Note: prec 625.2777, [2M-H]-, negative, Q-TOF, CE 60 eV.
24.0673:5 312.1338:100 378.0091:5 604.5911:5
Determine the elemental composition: C17H19N3O3
Major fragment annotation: 312.1338 C17H18N3O3-
